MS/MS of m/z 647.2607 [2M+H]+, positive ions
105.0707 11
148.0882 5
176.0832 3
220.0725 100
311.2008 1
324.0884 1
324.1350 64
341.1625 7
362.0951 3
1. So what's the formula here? C18H17N3O3
2. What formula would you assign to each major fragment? 324.1350 C18H18N3O3+; 220.0725 C10H10N3O3+; 176.0832 C9H10N3O+; 105.0707 C8H9+
3. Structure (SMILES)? CC(NC(=O)Cn1c(-c2ccccc2)noc1=O)c1ccccc1
4. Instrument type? Bruker timsTOF Pro 2
5. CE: 20 eV
6. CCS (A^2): 241.0
